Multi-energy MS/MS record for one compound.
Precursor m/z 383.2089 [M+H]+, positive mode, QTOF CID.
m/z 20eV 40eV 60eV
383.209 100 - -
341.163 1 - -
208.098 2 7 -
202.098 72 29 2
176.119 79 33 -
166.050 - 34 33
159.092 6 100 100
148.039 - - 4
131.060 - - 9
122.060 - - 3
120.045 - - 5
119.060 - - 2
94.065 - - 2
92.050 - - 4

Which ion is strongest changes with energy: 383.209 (C21H27N4O3+) at the low end, 159.092 (C10H11N2+) at the high end.
1. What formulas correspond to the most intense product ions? 202.098 C11H12N3O+; 176.119 C10H14N3+; 166.050 C8H8NO3+; 159.092 C10H11N2+
2. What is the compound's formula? C21H26N4O3
3. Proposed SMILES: Cc1[nH]c(C(=O)NCCCc2nc3ccccc3[nH]2)c(C)c1C(=O)OC(C)C
4. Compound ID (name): propan-2-yl 5-{[3-(1H-1,3-benzodiazol-2-yl)propyl]carbamoyl}-2,4-dimethyl-1H-pyrrole-3-carboxylate
